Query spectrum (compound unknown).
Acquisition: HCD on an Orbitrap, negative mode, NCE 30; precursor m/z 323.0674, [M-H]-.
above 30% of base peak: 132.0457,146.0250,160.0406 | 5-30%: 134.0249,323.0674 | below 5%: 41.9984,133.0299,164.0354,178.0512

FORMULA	C17H12N2O5
SMILES	O=C(CN1C(=O)c2ccccc2C1=O)Nc1ccc2c(c1)OCO2
